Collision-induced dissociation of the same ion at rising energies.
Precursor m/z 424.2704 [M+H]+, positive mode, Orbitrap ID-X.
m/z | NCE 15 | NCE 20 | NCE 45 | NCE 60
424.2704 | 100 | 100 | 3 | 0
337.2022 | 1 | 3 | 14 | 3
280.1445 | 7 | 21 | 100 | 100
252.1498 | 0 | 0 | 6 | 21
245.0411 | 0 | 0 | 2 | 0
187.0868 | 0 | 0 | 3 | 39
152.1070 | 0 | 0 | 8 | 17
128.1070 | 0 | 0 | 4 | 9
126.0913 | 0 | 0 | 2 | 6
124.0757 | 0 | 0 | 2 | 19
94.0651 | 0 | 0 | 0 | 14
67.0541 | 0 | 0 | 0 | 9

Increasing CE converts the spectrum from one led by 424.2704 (C24H34N5O2+) to one led by 280.1445 (C17H18N3O+).
Question: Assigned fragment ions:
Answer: 337.2022 C20H25N4O+, 280.1445 C17H18N3O+, 252.1498 C16H18N3+, 152.1070 C9H14NO+, 124.0757 C7H10NO+, 94.0651 C6H8N+
Question: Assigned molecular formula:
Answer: C24H33N5O2
Question: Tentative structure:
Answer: Cc1ccc(-c2ccc(N3CCCC(C(=O)NCCCN4CCOCC4)C3)nn2)cc1
Question: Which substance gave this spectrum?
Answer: 1-[6-(4-METHYLPHENYL)PYRIDAZIN-3-YL]-N-[3-(MORPHOLIN-4-YL)PROPYL]PIPERIDINE-3-CARBOXAMIDE
